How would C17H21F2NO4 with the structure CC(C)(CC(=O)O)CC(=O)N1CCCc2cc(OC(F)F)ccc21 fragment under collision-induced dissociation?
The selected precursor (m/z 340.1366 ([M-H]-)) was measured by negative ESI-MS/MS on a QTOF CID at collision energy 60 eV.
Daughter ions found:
97.0660;125 = C6H9O-,
119.0503;26 = C8H7O-,
130.0654;67 = C9H8N-,
144.0465;241,
146.0612;999 = C9H8NO-,
147.0691;705 = C9H9NO-,
198.0720;164
Ion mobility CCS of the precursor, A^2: 181.8
